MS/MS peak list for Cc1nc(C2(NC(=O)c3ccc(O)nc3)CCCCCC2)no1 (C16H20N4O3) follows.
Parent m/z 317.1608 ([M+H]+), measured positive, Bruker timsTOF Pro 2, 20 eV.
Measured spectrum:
95.0858 ... 95 C7H11+
112.1128 ... 127 C7H14N+
122.0244 ... 223 C6H4NO2+
137.1076 ... 1000 C8H13N2+
139.0506 ... 767 C6H7N2O2+
179.1180 ... 800 C10H15N2O+
233.1289 ... 159 C13H17N2O2+
317.1614 ... 381 C16H21N4O3+
Collision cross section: 174.6
